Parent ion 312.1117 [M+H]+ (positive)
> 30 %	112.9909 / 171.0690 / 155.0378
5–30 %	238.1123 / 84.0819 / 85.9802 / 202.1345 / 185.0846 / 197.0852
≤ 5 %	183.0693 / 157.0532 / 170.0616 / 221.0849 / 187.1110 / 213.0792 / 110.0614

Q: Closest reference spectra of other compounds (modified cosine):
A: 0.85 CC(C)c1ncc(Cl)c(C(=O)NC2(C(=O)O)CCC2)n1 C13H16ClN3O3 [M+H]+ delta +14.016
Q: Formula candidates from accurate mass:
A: C11H19ClFN3O4 (-1.2 ppm), C14H18ClN3O3 (+2.4 ppm), C13H18N3O4P (+3.0 ppm), C17H14FN3O2 (-8.3 ppm), C18H18NO2P (-9.9 ppm); 42 CHNOPSFCl formulas within 10 ppm
Q: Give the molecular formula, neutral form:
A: C14H18ClN3O3
Q: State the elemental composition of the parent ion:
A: C14H19ClN3O3+
Q: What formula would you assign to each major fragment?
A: 238.1123 C12H17ClN3+, 155.0378 C7H8ClN2+, 112.9909 C4H2ClN2+
Q: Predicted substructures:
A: carboxylic acid, amide, pyrimidine, aryl chloride
Q: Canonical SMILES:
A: CC(C)c1ncc(Cl)c(C(=O)N(C2CC2)C(C)C(=O)O)n1
Q: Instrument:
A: Bruker timsTOF Pro 2
Q: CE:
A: 40 eV
Q: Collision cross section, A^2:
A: 164.6
